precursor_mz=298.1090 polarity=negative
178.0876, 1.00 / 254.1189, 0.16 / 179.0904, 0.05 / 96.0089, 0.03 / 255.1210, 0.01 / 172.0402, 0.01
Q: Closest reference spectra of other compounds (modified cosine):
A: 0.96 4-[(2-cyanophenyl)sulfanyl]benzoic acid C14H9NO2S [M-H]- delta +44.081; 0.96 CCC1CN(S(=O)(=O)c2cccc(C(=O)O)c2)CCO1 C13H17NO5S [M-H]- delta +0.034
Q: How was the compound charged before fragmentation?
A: [M-H]-
Q: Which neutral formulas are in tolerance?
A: C17H17NO4 (+1.7 ppm), C9H21N3O6S (+3.9 ppm), C10H22NO7P (+9.7 ppm); 34 CHNOPSFCl formulas within 10 ppm
Q: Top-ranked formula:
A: C17H17NO4
Q: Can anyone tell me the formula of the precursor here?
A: C17H16NO4-
Q: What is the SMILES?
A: CC1=CC(C)C2C(=O)N(c3ccc(C(=O)O)cc3)C(=O)C2C1
Q: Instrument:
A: Bruker timsTOF Pro 2
Q: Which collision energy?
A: 40 eV
Q: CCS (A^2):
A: 181.6
